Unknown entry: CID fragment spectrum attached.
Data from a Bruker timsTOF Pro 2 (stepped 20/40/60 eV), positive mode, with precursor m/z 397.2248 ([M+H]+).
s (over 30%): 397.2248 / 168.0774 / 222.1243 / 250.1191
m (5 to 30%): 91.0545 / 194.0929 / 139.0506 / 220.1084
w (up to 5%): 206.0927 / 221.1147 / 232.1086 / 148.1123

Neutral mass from [M+H]+: 397.2248 - 1.0073 = 396.2175 Da.
Within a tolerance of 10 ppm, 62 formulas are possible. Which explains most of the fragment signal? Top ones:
C19H29FN4O4 +0.6 ppm, 100%
C20H33N2O4P -0.7 ppm, 100%
C21H33ClN2O3 -1.1 ppm, 100%
C15H28N10OS +1.8 ppm, 100%
C22H28N4O3 +3.5 ppm, 100%
Rather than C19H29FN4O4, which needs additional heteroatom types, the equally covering C22H28N4O3 is selected (+3.5 ppm, RDBE 11).
Explaining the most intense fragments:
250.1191 C12H16N3O3+, loss of C10H13N
222.1243 C11H16N3O2+, loss of C11H13NO
194.0929 C9H12N3O2+, loss of C13H17NO
168.0774 C7H10N3O2+, loss of C15H19NO
91.0545 C7H7+, loss of C15H22N4O3; benzyl/tropylium
Final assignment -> N-benzyl-N-cyclopropyl-1-(4,6-dimethoxypyrimidin-2-yl)piperidine-4-carboxamide, C22H28N4O3, COc1cc(OC)nc(N2CCC(C(=O)N(Cc3ccccc3)C3CC3)CC2)n1
